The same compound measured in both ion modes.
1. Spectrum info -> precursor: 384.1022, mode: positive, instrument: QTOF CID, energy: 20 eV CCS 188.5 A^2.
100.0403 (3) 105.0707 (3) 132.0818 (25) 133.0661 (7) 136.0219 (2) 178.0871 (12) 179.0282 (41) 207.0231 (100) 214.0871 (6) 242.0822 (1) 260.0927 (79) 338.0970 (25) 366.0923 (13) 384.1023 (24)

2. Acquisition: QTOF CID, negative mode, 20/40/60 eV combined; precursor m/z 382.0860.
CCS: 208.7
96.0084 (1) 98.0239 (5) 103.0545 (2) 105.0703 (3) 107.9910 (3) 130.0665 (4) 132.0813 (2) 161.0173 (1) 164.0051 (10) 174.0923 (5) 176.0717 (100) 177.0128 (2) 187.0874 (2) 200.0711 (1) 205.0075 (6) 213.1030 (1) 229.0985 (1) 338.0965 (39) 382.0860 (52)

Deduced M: 383.0949 from 384.1022 as [M+H]+; 383.0933 from 382.0860 as [M-H]-.
FORMULA	C19H17N3O4S
FRAGMENTS	from the [M-H]- precursor, 338.0965 C18H16N3O2S-, 205.0075 C9H5N2O2S-, 176.0717 C10H10NO2-, 174.0923 C11H12NO-, 164.0051 C7H4N2OS-
SMILES	O=C(O)C1Cc2ccccc2CN1C(=O)CCc1nc(-c2ccsc2)no1
NAME	2-{3-[3-(thiophen-3-yl)-1,2,4-oxadiazol-5-yl]propanoyl}-1,2,3,4-tetrahydroisoquinoline-3-carboxylic acid
